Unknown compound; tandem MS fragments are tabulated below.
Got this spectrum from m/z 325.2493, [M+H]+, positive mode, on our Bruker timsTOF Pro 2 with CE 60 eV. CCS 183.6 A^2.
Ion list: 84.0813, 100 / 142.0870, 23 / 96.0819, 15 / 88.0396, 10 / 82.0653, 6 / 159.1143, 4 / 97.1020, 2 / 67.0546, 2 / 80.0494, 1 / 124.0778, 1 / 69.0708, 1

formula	C18H32N2O3
name	2-methyl-N-(1-{2-[(2-methylcyclohexyl)oxy]acetyl}piperidin-4-yl)propanamide
smiles	CC(C)C(=O)NC1CCN(C(=O)COC2CCCCC2C)CC1
